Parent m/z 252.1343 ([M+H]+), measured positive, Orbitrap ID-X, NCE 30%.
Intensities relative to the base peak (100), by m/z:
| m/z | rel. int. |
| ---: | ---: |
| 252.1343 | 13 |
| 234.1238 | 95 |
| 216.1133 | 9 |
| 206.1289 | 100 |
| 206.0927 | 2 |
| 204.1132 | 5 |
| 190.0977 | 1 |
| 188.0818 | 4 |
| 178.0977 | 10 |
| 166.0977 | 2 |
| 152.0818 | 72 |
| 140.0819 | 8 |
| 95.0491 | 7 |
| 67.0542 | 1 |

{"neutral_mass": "251.1270", "precursor_ion": "C12H18N3O3+", "fragments": "234.1238 C12H16N3O2+; 216.1133 C12H14N3O+; 206.1289 C11H16N3O+; 204.1132 C11H14N3O+; 178.0977 C9H12N3O+; 152.0818 C7H10N3O+; 140.0819 C6H10N3O+; 95.0491 C6H7O+", "neutral_losses": "H2O (water) to 234.1238, H4O2 (two waters) to 216.1133, CH2O2 (formic acid (or H2O + CO)) to 206.1289, C3H6O2 (C3H6O2 (methyl acetate or propionic acid)) to 178.0977", "formula": "C12H17N3O3", "rdbe": "6", "groups": "carboxylic acid, aniline nitrogen, piperidine", "smiles": "CCn1ccnc(N2CCC(C(=O)O)CC2)c1=O"}
